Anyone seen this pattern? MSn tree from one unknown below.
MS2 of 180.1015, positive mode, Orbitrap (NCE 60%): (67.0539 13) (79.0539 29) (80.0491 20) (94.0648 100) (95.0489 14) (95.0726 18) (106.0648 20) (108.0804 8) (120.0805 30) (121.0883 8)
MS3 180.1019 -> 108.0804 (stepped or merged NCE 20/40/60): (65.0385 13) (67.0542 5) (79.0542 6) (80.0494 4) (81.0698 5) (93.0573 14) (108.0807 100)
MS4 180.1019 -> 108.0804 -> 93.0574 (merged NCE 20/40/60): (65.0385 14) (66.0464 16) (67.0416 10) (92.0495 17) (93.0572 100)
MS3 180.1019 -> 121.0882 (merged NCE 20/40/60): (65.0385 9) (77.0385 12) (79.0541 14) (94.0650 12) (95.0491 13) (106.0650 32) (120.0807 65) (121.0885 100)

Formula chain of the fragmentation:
C10H14NO2+ -(C3H4O2)-> C7H10N+ -(CH3)-> C6H7N+
C10H14NO2+ -(C2H3O2)-> C8H11N+
Question: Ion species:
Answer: [M+H]+
Question: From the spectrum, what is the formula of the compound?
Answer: C10H13NO2
Question: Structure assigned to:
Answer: 1-cyclopropyl-2,5-dimethyl-1H-pyrrole-3-carboxylic acid
Question: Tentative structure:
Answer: Cc1cc(C(=O)O)c(C)n1C1CC1
